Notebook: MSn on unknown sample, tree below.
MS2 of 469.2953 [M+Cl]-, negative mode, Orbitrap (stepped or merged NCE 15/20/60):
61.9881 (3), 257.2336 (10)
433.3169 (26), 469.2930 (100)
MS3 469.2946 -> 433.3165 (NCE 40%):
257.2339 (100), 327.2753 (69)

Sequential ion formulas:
C24H42ClN4O3- -(ClH)-> C24H41N4O3-
- Formula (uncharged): C24H42N4O3
- Superclass/class: Carboxylic acids and derivatives / Amino acids, peptides, and analogues
- Can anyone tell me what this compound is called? Philanthotoxin-74
- Deduced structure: C(CCCCCCNCCCCN)NC(=O)C(Cc1ccc(O)cc1)NC(=O)CCC
